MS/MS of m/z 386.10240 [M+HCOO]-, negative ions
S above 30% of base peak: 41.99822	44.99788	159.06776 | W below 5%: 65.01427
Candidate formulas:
C17H16ClN5O (-0.4 ppm), C12H13F2N7O3 (-1.7 ppm), C15H15N7OS (-4.9 ppm); 37 CHNOPSFCl formulas within 5 ppm
From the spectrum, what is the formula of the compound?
C17H16ClN5O
Fragment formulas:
159.06776 C8H7N4-; 41.99822 CNO-
Q: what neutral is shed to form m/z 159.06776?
C10H10ClNO3
What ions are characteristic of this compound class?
41.99822 = cyanate
Structure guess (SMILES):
O=C(NCCNc1cc(-n2cccc2)ncn1)c1ccccc1Cl
MS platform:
Orbitrap ID-X
Energy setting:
60% (normalized)
